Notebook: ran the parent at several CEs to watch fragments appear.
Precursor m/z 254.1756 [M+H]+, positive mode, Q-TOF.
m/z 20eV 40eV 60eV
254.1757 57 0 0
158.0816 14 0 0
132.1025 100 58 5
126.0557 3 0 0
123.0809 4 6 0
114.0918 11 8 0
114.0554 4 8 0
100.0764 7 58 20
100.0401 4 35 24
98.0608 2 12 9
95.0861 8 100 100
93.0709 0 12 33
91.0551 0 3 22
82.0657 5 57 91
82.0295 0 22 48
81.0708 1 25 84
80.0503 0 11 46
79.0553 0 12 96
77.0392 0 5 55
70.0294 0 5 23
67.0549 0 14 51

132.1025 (C6H14NO2+) dominates at low energy and 95.0861 (C7H11+) at high energy.
- Determine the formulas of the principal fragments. 158.0816 C7H12NO3+, 132.1025 C6H14NO2+, 114.0918 C6H12NO+, 100.0764 C5H10NO+, 100.0401 C4H6NO2+, 98.0608 C5H8NO+, 95.0861 C7H11+, 93.0709 C7H9+
- From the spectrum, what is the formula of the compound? C14H23NO3
- Which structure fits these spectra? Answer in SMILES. COC1CC(CO)N(C(=O)CC2=CCCCC2)C1
- Identified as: 2-(cyclohex-1-en-1-yl)-1-[(2S,4R)-2-(hydroxymethyl)-4-methoxypyrrolidin-1-yl]ethan-1-one
